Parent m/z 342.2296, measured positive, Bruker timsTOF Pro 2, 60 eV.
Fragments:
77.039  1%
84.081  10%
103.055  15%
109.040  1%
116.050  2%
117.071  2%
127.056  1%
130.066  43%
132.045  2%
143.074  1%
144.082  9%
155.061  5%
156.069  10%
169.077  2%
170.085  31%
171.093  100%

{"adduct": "[M+H]+", "formula": "C19H27N5O", "smiles": "n1(C)ccnc1C(NC(=O)N1CCCC(N(C)C)C1)c1ccccc1", "name": "3-(dimethylamino)-N-[(1-methyl-1H-imidazol-2-yl)(phenyl)methyl]piperidine-1-carboxamide"}
